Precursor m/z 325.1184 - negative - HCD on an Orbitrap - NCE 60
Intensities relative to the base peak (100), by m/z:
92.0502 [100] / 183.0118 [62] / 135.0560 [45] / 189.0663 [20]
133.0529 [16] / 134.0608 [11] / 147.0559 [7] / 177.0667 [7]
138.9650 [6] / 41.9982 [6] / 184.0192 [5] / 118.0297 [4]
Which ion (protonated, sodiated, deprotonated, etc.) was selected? [M-H]-
Best-fit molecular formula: C18H18N2O4
Compound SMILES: O=C(NCCc1ccc(C(=O)O)cc1)c1ccc(NC(C)=O)cc1
